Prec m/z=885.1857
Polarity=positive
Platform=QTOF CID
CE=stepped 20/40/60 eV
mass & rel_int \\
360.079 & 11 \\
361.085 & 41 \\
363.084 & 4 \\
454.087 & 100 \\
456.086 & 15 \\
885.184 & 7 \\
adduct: [2M+Na]+
formula: C20H21N3O4S2
